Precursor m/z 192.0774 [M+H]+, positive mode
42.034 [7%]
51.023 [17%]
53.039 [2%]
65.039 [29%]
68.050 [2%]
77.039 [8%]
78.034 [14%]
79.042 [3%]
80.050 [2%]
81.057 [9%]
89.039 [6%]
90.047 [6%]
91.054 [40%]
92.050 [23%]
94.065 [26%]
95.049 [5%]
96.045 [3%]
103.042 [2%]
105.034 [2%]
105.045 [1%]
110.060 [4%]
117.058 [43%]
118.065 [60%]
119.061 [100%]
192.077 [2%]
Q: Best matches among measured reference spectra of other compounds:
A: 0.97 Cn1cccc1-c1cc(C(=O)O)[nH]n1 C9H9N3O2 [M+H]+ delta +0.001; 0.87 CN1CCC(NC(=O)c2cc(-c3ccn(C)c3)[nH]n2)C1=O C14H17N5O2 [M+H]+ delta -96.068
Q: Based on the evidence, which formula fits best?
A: C9H9N3O2
Q: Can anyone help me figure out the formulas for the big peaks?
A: 81.057 C5H7N+, 78.034 C5H4N+, 65.039 C5H5+, 51.023 C4H3+
Q: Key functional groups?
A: carboxylic acid; pyrazole
Q: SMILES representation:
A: Cn1ccc(-c2cc(C(=O)O)[nH]n2)c1
Q: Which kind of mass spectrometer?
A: Orbitrap ID-X
Q: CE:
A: NCE 60%
